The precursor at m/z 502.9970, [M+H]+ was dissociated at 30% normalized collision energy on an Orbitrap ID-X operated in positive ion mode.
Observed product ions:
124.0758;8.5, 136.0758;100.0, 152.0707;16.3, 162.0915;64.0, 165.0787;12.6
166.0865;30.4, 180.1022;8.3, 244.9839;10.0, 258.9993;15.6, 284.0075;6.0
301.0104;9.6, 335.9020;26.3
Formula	C22H20Br2N2O2
Name	P7C3-OMe
Smiles	COc1cccc(NCC(O)Cn2c3ccc(Br)cc3c3cc(Br)ccc32)c1
